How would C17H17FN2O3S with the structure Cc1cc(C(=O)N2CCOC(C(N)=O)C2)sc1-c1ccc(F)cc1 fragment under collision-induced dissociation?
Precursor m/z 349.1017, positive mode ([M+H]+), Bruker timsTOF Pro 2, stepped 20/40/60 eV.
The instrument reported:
x = { 219.028,147.061,221.026,349.102,146.053,127.055,191.032 };
height = { 100,39,6,6,4,3,2 };
